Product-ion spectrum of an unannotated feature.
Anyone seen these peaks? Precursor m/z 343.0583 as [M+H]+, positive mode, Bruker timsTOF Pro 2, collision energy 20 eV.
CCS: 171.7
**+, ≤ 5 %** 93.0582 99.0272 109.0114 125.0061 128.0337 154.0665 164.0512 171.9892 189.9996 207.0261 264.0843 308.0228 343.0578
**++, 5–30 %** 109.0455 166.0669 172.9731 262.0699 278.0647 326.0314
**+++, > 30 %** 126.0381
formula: C14H15FN2O3S2
groups: amide; sulfonamide; benzene ring; thiophene; aryl fluoride
smiles: NS(=O)(=O)c1ccc(CCNC(=O)Cc2cccc(F)c2)s1
